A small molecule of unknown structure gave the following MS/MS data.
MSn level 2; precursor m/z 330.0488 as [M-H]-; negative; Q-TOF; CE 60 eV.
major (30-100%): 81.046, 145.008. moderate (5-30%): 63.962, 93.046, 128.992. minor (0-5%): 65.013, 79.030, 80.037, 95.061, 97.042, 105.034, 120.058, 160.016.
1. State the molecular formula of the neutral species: C13H15ClFN3O2S
2. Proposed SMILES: Cn1nccc1S(=O)(=O)NC(C)(C)c1cccc(Cl)c1F
